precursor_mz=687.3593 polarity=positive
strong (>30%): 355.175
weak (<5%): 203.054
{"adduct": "[2M+Na]+", "neutral_mass": "332.1848", "formula": "C17H24N4O3", "smiles": "CCOC1CC(Nc2c(C#N)c(=O)n(C)c(=O)n2C)C12CCCC2", "name": "6-({3-ethoxyspiro[3.4]octan-1-yl}amino)-1,3-dimethyl-2,4-dioxo-1,2,3,4-tetrahydropyrimidine-5-carbonitrile", "instrument": "Bruker timsTOF Pro 2", "collision_energy": "40 eV", "ccs": "277.7"}
